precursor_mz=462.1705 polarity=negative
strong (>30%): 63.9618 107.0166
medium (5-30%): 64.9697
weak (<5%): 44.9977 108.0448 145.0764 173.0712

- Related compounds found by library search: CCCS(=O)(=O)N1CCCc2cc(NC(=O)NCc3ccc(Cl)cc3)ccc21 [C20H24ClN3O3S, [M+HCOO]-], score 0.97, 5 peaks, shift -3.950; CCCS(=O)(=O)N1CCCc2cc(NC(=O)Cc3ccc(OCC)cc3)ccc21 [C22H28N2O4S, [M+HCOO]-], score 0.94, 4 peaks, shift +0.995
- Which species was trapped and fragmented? [M+HCOO]-
- Formula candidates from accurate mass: C21H27N3O4S (+0.2 ppm), C16H25ClF5N5 (+1.0 ppm), C13H31N5O6S2 (+1.7 ppm), C14H33ClN5O3PS (-1.7 ppm), C26H24FNO3 (-4.1 ppm); 65 CHNOPSFCl formulas within 5 ppm
- Determine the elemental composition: C21H27N3O4S
- Write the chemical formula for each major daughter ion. 107.0166 C3H7O2S-, 64.9697 HO2S-, 63.9618 O2S-
- Assigned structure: CCCS(=O)(=O)N1CCCc2cc(NC(=O)Nc3ccccc3OCC)ccc21
- Instrument: Orbitrap ID-X
- Collision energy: 60% (normalized)
